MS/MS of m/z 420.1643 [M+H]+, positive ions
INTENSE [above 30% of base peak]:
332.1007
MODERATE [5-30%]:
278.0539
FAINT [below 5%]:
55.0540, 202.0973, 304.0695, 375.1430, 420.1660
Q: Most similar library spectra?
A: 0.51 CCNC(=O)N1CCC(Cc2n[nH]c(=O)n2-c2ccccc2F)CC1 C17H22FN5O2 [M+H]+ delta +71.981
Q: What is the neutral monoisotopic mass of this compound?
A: 419.1569
Q: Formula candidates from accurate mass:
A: C11H22F4N9O2P (0.0 ppm), C20H20F3N5O2 (+0.3 ppm), C16H32Cl2FN3O2S (-1.5 ppm), C15H21ClF3N9 (+2.3 ppm); 70 CHNOPSFCl formulas within 5 ppm
Q: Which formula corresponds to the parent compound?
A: C20H20F3N5O2
Q: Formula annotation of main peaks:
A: 375.1430 C19H18F3N4O+, 332.1007 C17H13F3N3O+, 278.0539 C13H7F3N3O+
Q: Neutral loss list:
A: CH3NO (formamide (or NH3 + CO)) to 375.1430
Q: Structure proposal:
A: CC(NCc1nc2ccc(Oc3cc(F)c(F)c(F)c3)nc2n1C1CCC1)C(N)=O
Q: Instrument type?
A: Orbitrap ID-X
Q: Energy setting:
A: NCE 30%
